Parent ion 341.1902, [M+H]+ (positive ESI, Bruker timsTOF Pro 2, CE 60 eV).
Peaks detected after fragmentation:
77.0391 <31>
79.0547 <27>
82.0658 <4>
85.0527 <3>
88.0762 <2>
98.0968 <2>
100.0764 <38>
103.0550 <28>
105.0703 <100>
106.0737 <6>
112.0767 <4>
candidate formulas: C17H28N2O3S (+2.5 ppm), C16H30ClFO4 (+3.7 ppm), C15H30FO5P (+4.2 ppm), C11H29N6O2PS (+5.6 ppm); 40 CHNOPSFCl formulas within 10 ppm
formula: C17H28N2O3S
precursor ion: C17H29N2O3S+
fragments: 105.0703 C8H9+; 103.0550 C8H7+; 100.0764 C5H10NO+; 79.0547 C6H7+; 77.0391 C6H5+
smiles: N(CC1CN(CC(C)C)CCO1)S(=O)(=O)c1ccc(C)c(C)c1
